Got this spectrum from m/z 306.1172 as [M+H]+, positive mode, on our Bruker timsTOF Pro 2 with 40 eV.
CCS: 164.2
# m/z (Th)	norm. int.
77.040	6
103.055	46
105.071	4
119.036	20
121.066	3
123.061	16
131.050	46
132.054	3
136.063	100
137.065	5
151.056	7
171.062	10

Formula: C14H13F2N5O
Groups: aniline nitrogen; benzene ring; imidazole; pyrimidine
Smiles: CC(Nc1ncnc2nc[nH]c12)c1ccccc1OC(F)F
